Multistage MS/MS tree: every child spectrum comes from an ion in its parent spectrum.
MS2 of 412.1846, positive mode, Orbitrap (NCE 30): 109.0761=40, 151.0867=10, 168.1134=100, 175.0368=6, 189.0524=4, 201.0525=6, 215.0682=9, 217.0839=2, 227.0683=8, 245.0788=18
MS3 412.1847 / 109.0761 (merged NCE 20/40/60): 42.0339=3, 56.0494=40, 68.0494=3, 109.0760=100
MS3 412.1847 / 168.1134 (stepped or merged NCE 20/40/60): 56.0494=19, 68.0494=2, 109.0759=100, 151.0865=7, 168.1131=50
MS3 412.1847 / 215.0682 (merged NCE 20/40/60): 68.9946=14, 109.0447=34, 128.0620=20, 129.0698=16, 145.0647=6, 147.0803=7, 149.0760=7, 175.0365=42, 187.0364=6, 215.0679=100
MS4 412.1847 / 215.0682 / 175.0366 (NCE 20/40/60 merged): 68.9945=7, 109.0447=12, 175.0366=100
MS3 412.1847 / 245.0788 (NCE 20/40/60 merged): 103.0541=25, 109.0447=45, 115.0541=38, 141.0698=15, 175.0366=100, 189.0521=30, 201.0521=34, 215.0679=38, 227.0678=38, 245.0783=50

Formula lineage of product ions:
C20H25F3N3O3+, minus C14H16F3NO3 gives C6H9N2+
C20H25F3N3O3+, minus C12H11F3O2 gives C8H14N3O+
C20H25F3N3O3+, minus C9H15N3O2 gives C11H10F3O+, minus C3H4 gives C8H6F3O+
C20H25F3N3O3+, minus C8H13N3O gives C12H12F3O2+
Ion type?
[M+H]+
What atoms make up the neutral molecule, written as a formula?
C20H24F3N3O3
Report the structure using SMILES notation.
Cc1c(CCC(=O)NC2(c3cccc(OC(F)(F)F)c3)CCOCC2)cnn1C
